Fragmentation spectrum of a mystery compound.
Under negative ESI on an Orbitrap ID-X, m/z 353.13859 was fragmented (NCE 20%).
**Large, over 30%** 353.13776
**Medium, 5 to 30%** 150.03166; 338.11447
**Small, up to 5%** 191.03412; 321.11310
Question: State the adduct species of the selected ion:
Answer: [M-H]-
Question: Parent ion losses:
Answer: CH3 (a methyl radical) to 338.11447
Question: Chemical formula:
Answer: C21H22O5
Question: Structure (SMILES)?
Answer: COc1c(C=CC(=O)c2ccc(O)c(CC=C(C)C)c2)ccc(O)c1O
Question: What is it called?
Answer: Licochalcone D
Question: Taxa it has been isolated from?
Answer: Glycyrrhiza inflata
